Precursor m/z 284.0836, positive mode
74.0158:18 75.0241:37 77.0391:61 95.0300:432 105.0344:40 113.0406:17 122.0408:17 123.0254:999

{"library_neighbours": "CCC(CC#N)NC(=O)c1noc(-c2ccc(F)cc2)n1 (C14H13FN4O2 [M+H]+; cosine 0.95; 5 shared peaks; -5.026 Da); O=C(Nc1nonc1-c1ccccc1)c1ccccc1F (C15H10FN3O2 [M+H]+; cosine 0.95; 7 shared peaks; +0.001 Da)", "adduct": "[M+H]+", "candidate_formulas": "C15H10FN3O2 (+2.2 ppm), C10H10F5N3O (+6.8 ppm), C10H13N5O3S (+8.5 ppm), C9H15ClFN3O4 (+9.9 ppm); 34 CHNOPSFCl formulas within 10 ppm", "formula": "C15H10FN3O2", "fragments": "123.0254 C7H4FO+; 95.0300 C6H4F+; 77.0391 C6H5+", "diagnostic_ions": "77.0391 = phenyl", "smiles": "O=C(Nc1nonc1-c1ccccc1)c1ccc(F)cc1", "instrument": "Bruker timsTOF Pro 2", "collision_energy": "40 eV", "ccs": "159.8"}
